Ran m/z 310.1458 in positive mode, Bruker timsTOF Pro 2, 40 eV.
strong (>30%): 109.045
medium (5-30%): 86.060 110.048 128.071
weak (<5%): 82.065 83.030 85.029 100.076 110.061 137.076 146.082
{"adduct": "[M+H]+", "formula": "C16H20FNO4", "groups": "carboxylic acid, amide, benzene ring, morpholine, aryl fluoride", "smiles": "C1(CC(=O)O)CN(C(=O)C(C)Cc2cccc(F)c2)CCO1"}
